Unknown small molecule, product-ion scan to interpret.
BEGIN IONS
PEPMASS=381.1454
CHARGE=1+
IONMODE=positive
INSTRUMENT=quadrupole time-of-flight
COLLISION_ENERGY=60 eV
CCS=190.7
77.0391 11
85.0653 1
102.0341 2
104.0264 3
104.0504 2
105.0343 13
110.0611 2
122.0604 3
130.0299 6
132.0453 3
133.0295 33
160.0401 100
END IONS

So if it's [M+H]+, the molecule itself is 381.1454 - 1.0073 = 380.1381 Da.
Formula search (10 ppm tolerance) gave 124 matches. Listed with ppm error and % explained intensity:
C14H20N8O3S +0.6 ppm, 100%
C18H21FN2O6 -0.6 ppm, 100%
C21H20N2O5 +2.4 ppm, 100%
C19H22F2N2O2S +2.9 ppm, 100%
Tie-break: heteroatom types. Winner C21H20N2O5 (+2.4 ppm, RDBE 13); runner-up C14H20N8O3S needs more element kinds.
Fragment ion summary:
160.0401 C9H6NO2+, loss of C12H15NO3
133.0295 C8H5O2+, loss of C13H16N2O3
130.0299 C8H4NO+, loss of C13H17NO4
105.0343 C7H5O+, loss of C14H16N2O4; benzoyl
77.0391 C6H5+, loss of C15H16N2O5; phenyl
Record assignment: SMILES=O=C(CN1C(=O)c2ccccc2C1=O)Nc1cccc(OCC2CCCO2)c1; formula=C21H20N2O5
